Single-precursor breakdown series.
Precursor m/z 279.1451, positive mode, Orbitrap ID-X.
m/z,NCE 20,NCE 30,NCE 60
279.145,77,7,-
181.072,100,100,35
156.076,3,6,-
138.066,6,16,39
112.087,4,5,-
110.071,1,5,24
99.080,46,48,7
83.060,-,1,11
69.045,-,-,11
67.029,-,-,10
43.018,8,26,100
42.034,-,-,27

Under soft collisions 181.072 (C7H9N4O2+) leads; under hard collisions 43.018 (C2H3O+) leads.
{"adduct": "[M+H]+", "fragments": "181.072 C7H9N4O2+, 99.080 C6H11O+, 43.018 C2H3O+", "formula": "C13H18N4O3", "class": "Imidazopyrimidines / Purines and purine derivatives", "smiles": "CC(=O)CCCCn1c(=O)c2c(ncn2C)n(C)c1=O", "name": "pentoxifylline"}
